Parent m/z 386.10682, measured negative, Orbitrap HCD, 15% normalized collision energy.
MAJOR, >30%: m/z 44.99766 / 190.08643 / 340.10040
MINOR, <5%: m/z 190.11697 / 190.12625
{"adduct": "[M+HCOO]-", "formula": "C19H19NO3S", "smiles": "Cc1ccc(C(=O)NCC(O)c2cc(-c3ccco3)cs2)c(C)c1"}
